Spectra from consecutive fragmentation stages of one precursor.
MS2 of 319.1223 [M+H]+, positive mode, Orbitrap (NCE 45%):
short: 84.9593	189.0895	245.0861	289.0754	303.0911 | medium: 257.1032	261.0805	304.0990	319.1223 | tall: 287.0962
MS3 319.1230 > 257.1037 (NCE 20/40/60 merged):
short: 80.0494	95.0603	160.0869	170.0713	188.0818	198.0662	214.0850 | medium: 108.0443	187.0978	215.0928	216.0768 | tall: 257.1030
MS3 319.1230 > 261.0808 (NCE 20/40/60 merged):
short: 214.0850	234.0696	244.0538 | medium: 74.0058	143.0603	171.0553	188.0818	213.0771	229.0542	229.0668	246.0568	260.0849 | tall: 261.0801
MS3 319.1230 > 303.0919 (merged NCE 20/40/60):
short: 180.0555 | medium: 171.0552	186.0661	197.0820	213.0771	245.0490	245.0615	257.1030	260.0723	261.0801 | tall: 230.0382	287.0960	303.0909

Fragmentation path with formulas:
C15H19N4O2S+ -(C2H6S)-> C13H13N4O2+
C15H19N4O2S+ -(C3H6O)-> C12H13N4OS+
C15H19N4O2S+ -(CH4)-> C14H15N4O2S+
Question: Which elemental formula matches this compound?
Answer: C15H18N4O2S
Question: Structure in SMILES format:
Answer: COc1ccc(NC(C)=O)cc1Nc1nc(SC)ncc1C
